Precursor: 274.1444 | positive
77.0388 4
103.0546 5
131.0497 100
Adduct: [M+H]+
Candidate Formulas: C9H19N7OS (-0.2 ppm), C11H22F3NOS (-1.1 ppm), C16H19NO3 (+2.3 ppm), C14H21F2NS (+3.1 ppm), C11H20ClN5O (+5.4 ppm); 13 CHNOPSFCl formulas within 10 ppm
Formula: C16H19NO3
Diagnostic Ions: 77.0388 = phenyl
Smiles: C1C(C(=O)O)CCN(Cc2cc3ccccc3o2)C1C
Instrument: Bruker timsTOF Pro 2
Collision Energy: 40 eV
Ccs: 164.1
